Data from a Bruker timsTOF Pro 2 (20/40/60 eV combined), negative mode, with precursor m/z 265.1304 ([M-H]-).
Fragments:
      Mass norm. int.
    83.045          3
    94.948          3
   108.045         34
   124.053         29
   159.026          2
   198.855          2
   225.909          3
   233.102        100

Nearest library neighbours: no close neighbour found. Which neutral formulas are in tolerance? C12H18N4O3 (-0.8 ppm), C7H19ClN8O (+2.4 ppm), C11H22O7 (+4.2 ppm), C8H14N10O (+9.3 ppm); 12 CHNOPSFCl formulas within 10 ppm. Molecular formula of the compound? C12H18N4O3. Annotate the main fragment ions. 233.102 C11H13N4O2-, 124.053 C5H6N3O-, 108.045 C6H6NO-. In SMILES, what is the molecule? COc1nccc(NC(=O)N2CCCC(OC)C2)n1. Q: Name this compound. 3-methoxy-N-(2-methoxypyrimidin-4-yl)piperidine-1-carboxamide.
